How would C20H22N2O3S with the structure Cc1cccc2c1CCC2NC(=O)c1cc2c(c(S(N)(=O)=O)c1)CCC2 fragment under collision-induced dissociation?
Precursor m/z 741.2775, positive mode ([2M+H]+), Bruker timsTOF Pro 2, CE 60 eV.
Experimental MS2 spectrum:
131.086 / 100 (C10H11+); 160.076 / 17 (C10H10NO+);
224.038 / 11 (C10H10NO3S+); 241.064 / 39
